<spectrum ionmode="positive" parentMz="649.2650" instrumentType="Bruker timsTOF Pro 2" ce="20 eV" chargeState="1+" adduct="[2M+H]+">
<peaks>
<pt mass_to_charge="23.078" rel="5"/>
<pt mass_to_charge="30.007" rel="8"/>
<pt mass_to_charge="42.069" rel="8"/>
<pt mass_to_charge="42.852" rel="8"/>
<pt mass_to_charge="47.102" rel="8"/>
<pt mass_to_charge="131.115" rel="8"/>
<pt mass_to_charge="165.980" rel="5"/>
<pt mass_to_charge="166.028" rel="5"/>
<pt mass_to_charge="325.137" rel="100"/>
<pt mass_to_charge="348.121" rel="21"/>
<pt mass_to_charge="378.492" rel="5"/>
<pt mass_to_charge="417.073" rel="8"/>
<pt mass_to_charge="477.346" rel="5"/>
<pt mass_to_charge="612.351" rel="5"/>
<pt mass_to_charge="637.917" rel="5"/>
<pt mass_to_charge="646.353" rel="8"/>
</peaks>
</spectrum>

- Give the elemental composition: C16H18F2N2O3
- Identify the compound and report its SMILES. O=C(Cc1cc(F)ccc1F)N1CCC(CN2CCOC2=O)C1
